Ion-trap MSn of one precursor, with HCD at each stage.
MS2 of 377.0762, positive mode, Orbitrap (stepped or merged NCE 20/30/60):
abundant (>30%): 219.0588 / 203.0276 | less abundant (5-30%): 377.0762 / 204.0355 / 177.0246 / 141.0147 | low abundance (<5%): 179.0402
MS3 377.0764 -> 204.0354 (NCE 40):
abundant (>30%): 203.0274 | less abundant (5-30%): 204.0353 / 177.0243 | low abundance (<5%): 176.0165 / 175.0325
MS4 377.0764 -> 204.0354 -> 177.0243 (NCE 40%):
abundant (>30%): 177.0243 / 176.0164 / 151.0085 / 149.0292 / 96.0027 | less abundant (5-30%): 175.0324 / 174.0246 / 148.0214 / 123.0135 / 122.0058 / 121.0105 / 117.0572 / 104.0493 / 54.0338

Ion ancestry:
C18H15F2N2O3S+ -(C8H7F2O2)-> C10H8N2OS+ -(CHN)-> C9H7NOS+
1. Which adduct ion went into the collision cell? [M+H]+
2. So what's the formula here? C18H14F2N2O3S
3. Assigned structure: COc1cccc2sc(N3CC(OC(=O)c4c(F)cccc4F)C3)nc12
